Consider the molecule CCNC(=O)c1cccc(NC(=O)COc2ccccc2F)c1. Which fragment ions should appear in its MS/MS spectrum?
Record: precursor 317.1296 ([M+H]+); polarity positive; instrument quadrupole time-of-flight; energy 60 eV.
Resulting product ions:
{104.050  100; 132.045  65; 160.040  60; 134.061  59; 106.066  57 [C7H8N+]; 77.039  46 [C6H5+]; 95.030  36 [C6H4F+]; 93.057  33 [C6H7N+]; 92.050  24 [C6H6N+]; 120.045  21 [C7H6NO+]; 97.045  20 [C6H6F+]; 91.055  18; 119.037  18 [C7H5NO+]; 91.042  17 [C6H5N+]; 79.054  15 [C6H7+]; 125.041  12 [C7H6FO+]}
Ion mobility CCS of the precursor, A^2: 179.9
